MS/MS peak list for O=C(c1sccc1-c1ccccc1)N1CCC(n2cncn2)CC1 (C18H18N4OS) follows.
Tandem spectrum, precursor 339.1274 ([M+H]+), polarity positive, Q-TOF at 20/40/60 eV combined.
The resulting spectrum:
mass	Relative
115.0548	27
159.0270	13
187.0222	100
270.0956	5
339.1278	9
CCS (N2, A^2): 169.7
